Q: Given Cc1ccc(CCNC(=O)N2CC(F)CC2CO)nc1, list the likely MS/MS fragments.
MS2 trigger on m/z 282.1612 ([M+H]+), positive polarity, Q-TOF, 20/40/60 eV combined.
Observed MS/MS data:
tall (30-100%)	120.0814 [C5H11FNO+] 163.0873 [C6H12FN2O2+]
medium (5-30%)	92.0499 [C6H6N+]
short (0-5%)	77.0395 102.0718 [C5H9FN+] 107.0734 [C7H9N+] 282.1620 [C14H21FN3O2+]
